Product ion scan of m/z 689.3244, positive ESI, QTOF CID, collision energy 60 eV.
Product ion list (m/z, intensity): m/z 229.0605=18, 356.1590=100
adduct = [2M+Na]+
neutral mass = 333.1689
precursor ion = C34H46N6NaO8+
fragments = 356.1590 C17H23N3NaO4+; 229.0605 C12H9N2O3+
formula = C17H23N3O4
rdbe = 8
groups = amide; alcohol; urea; benzene ring; piperidine; pyrrolidine
smiles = NC(=O)COc1cccc(CNC(=O)N2C3CCC2CC(O)C3)c1
name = N-{[3-(carbamoylmethoxy)phenyl]methyl}-3-hydroxy-8-azabicyclo[3.2.1]octane-8-carboxamide
